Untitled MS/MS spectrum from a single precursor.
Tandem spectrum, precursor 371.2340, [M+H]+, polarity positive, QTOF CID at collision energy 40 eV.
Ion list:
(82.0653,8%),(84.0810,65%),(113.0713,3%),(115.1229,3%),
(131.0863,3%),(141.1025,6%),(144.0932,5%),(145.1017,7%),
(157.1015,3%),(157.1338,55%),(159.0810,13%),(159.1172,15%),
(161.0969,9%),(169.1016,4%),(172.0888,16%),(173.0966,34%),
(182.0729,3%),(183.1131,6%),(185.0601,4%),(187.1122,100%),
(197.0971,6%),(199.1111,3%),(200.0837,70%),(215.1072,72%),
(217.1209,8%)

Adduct [M+H]+ -> M = 371.2340 - 1.0073 = 370.2267 Da
Accurate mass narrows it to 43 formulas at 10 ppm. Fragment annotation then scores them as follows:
C15H30N8OS +1.1 ppm, 93%
C22H30N2O3 +2.9 ppm, 97%
C15H27FN8O2 +7.1 ppm, 83%
Fragment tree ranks C22H30N2O3 first (+2.9 ppm, RDBE 9).
Peak-by-peak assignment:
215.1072 C14H15O2+, loss of C8H16N2O
200.0837 C13H12O2+, loss of C9H19N2O
187.1122 C13H15O+, loss of C9H16N2O2
173.0966 C12H13O+, loss of C10H18N2O2
172.0888 C12H12O+, loss of C10H19N2O2
159.1172 C12H15+, loss of C10H16N2O3
159.0810 C11H11O+, loss of C11H20N2O2
157.1338 C8H17N2O+, loss of C14H14O2
84.0810 C5H10N+, loss of C17H21NO3; tetrahydropyridinium (piperidine type)
This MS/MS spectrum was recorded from CC(=O)N(C)C1CCN(C(=O)C2CC23CCOc2cc(C)c(C)cc23)CC1, which has the formula C22H30N2O3.
Mirror-image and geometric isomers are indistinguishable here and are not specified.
